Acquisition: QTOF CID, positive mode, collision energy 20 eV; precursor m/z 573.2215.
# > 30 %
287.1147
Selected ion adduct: [2M+H]+
Uncharged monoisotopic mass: 286.1066
What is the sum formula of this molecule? C14H14N4O3
Fragment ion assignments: 287.1147 C14H15N4O3+
Double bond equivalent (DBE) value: 10
